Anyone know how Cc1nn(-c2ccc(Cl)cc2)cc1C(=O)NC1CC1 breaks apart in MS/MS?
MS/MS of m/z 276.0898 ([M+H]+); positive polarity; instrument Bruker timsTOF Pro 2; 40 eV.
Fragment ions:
S (over 30%): 138.0110; 150.0108; 178.0060; 219.0318 [C11H8ClN2O+]
M (5 to 30%): 110.9999 [C6H4Cl+]; 123.0005; 127.0530; 128.0628; 155.0597 [C10H7N2+]; 156.0677 [C10H8N2+]; 164.0260; 176.0135; 184.0619; 191.0375 [C10H8ClN2+]; 192.0214; 193.0537 [C10H10ClN2+]
CCS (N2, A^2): 168.7
